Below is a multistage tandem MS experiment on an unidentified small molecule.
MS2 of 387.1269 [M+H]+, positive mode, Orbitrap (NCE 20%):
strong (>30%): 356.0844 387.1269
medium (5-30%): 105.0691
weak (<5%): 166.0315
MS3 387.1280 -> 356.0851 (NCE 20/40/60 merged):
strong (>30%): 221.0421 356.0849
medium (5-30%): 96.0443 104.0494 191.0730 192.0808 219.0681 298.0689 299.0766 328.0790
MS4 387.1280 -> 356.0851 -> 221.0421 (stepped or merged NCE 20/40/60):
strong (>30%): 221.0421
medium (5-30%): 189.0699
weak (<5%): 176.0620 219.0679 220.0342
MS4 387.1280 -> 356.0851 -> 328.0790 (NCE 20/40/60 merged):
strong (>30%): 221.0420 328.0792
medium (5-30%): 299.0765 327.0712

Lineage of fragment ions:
C22H19N4OS+ -(CH5N)-> C21H14N3OS+ -(N2)-> C21H14NOS+
{"formula": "C22H18N4OS", "smiles": "CNC(=O)c1ccccc1Sc1ccc2c(C=Cc3ccccn3)n[nH]c2c1", "name": "Axitinib"}
